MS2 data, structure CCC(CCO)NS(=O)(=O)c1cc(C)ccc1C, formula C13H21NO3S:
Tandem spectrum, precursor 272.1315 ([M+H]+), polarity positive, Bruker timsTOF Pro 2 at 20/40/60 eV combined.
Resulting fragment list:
69.070 : 10 [C5H9+], 77.039 : 23 [C6H5+], 79.054 : 20, 91.054 : 7 [C7H7+], 103.054 : 18 [C8H7+], 105.070 : 100 [C8H9+], 169.033 : 40 [C8H9O2S+], 186.059 : 29 [C8H12NO2S+]
Collision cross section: 157.3
